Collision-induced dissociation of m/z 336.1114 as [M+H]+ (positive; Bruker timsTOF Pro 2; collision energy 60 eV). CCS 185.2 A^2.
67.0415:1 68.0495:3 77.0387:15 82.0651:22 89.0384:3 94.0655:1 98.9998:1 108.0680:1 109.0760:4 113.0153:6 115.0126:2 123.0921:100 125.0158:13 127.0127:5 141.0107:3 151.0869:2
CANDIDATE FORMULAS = C16H18ClN3O3 (+1.4 ppm), C12H19F2N5S2 (-2.6 ppm), C11H18ClF4N3O2 (+5.2 ppm), C13H18FNO8 (+7.4 ppm); 72 CHNOPSFCl formulas within 10 ppm
FORMULA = C16H18ClN3O3
FRAGMENTS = 125.0158 C7H6Cl+; 123.0921 C7H11N2+; 77.0387 C6H5+
SMILES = Cc1nn(C)c(C)c1CC(=O)NC(C(=O)O)c1ccc(Cl)cc1
